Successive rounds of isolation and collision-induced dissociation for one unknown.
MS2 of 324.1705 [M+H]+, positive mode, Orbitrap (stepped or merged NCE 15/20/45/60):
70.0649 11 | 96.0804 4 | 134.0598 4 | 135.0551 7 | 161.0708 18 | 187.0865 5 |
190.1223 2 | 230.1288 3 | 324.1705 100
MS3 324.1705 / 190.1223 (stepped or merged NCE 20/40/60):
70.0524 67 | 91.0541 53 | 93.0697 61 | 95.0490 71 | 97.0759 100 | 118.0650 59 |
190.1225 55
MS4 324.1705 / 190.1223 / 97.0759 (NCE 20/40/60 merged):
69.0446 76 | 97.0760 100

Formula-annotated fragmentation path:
C19H22N3O2+, minus C7H6N2O gives C12H16NO+
1. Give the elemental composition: C19H21N3O2
2. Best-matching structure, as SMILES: c1ccc(OCCN2CCN(c3nc4ccccc4o3)CC2)cc1
